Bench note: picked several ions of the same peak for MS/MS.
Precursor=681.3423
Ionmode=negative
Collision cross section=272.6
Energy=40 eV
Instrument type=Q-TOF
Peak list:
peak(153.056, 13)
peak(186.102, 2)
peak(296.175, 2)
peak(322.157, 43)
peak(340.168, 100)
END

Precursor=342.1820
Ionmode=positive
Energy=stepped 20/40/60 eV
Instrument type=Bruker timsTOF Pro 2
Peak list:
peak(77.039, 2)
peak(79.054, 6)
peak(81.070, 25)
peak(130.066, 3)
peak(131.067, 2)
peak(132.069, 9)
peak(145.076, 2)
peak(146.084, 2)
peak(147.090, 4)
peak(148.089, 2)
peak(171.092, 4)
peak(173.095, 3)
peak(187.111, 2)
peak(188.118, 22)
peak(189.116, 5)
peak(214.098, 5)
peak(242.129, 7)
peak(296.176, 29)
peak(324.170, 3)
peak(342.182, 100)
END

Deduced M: 341.1748 from 681.3423 as [2M-H]-, 341.1747 from 342.1820 as [M+H]+.
Question: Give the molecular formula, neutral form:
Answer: C19H23N3O3
Question: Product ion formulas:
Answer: from the [M+H]+ precursor, 296.176 C18H22N3O+, 242.129 C14H16N3O+, 188.118 C11H14N3+, 81.070 C6H9+, 79.054 C6H7+
Question: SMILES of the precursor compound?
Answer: Cc1cc(C)n(-c2cccc(NC(=O)C3CCC(C(=O)O)CC3)c2)n1
